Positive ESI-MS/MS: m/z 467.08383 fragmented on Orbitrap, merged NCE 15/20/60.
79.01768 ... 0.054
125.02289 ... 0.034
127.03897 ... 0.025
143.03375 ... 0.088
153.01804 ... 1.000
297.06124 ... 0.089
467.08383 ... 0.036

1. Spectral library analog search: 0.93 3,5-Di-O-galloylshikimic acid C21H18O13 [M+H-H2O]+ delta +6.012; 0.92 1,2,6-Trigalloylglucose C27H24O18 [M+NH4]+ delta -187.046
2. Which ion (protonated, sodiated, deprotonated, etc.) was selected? [M+H-H2O]+
3. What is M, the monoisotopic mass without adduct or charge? 484.0853
4. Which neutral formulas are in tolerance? C14H22ClFN8O4S2 (-1.4 ppm), C20H20O14 (+3.7 ppm), C21H16F4N2O7 (-4.6 ppm); 243 CHNOPSFCl formulas within 5 ppm
5. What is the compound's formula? C20H20O14
6. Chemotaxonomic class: Benzene and substituted derivatives
7. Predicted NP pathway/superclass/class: Shikimates and Phenylpropanoids; Phenolic acids (C6-C1); Gallotannins
8. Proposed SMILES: O=C(OCC1OC(O)C(O)(COC(=O)c2cc(O)c(O)c(O)c2)C1O)c1cc(O)c(O)c(O)c1
9. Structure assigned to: Hamamelitannin
10. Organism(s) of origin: Hamamelis virginiana, Castanea crenata
